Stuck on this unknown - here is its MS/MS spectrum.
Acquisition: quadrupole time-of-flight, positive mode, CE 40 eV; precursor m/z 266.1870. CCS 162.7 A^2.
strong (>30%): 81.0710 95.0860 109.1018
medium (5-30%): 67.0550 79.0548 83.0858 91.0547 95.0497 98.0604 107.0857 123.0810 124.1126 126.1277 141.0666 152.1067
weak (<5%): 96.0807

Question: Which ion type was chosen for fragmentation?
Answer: [M+H]+
Question: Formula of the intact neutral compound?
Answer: C14H23N3O2
Question: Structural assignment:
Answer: O=C1CC(CNC(=O)N2CC3(CCCCC3)C2)CN1
